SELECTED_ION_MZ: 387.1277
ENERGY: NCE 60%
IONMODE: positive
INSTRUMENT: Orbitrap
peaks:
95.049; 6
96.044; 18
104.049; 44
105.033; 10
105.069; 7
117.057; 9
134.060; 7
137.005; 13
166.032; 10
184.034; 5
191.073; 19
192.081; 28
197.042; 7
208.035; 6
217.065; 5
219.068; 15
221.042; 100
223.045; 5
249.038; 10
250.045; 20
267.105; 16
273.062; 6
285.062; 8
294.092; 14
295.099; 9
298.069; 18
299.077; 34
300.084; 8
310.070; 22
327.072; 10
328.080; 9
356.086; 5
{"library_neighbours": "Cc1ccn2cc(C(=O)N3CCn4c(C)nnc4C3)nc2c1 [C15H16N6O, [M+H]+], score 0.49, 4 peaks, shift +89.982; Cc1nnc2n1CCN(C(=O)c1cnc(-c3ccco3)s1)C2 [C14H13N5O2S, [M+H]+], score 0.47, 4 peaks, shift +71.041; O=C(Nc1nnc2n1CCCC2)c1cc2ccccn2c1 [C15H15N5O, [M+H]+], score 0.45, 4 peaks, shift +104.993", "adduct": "[M+H]+", "neutral_mass": "386.1201", "formula": "C22H18N4OS", "fragments": "356.086 C21H14N3OS+, 166.032 C8H8NOS+, 137.005 C7H5OS+, 134.060 C8H8NO+, 117.057 C8H7N+, 105.033 C7H5O+, 104.049 C7H6N+", "smiles": "c1ccc(C=Cc2n[nH]c3cc(Sc4ccccc4C(=O)NC)ccc23)nc1", "name": "Axitinib"}
